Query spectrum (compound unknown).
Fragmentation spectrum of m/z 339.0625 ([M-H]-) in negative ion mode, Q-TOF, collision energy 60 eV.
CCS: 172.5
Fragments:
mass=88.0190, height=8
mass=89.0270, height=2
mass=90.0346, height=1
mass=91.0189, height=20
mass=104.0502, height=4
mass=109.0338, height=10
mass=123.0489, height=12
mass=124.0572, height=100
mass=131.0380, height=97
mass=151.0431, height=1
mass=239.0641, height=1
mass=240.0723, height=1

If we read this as [M-H]-, the neutral should be 339.0625 + 1.0073 = 340.0698 Da.
Elemental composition C15H14F2N2O3S (+1.3 ppm, RDBE 9), picked from 116 formulas within 10 ppm.
Observed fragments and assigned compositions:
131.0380 C8H5NO-, loss of C7H8F2NO2S
124.0572 C7H7FN-, loss of C8H6FNO3S
104.0502 C7H6N-, loss of C8H7F2NO3S
88.0190 C6H2N-, loss of C9H11F2NO3S
Assign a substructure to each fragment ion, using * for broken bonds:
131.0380 *c1ccc(*)c(NC(C)=O)c1
124.0572 *Nc1ccc(F)c(C)c1
104.0502 *Nc1ccc(*)c(C)c1
Answer: C15H14F2N2O3S, CC(=O)Nc1cc(S(=O)(=O)Nc2ccc(F)c(C)c2)ccc1F
